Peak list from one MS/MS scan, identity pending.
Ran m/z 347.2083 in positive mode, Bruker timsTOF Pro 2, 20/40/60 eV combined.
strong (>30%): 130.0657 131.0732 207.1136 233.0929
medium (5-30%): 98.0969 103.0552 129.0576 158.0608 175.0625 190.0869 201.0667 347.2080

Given [M+H]+, one obtains M = 347.2083 - 1.0073 = 346.2010 Da.
28 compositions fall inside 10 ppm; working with C18H26N4O3 (+1.5 ppm; RDBE 8).
Peak-by-peak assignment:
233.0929 C12H13N2O3+, loss of C6H14N2
207.1136 C11H15N2O2+, loss of C7H12N2O
190.0869 C11H12NO2+, loss of C7H15N3O
158.0608 C10H8NO+, loss of C8H19N3O2
131.0732 C9H9N+, loss of C9H18N3O3
130.0657 C9H8N+, loss of C9H19N3O3
103.0552 C8H7+, loss of C10H20N4O3
Taken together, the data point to COC(=O)c1ccc(CNC(=O)NC2CCC(CN)C2)nc1C1CC1 (C18H26N4O3).
